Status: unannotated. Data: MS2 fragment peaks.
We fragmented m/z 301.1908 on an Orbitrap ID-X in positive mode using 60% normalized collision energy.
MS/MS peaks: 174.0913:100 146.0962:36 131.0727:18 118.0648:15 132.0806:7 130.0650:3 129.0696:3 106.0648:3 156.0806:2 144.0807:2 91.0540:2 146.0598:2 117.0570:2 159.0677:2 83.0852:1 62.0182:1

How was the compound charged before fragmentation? [M+H]+. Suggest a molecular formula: C18H24N2O2. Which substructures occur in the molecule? amide, lactam, benzene ring. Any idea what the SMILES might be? Cc1ccc(N2CC(NC(=O)C3CCCCC3)CC2=O)cc1.
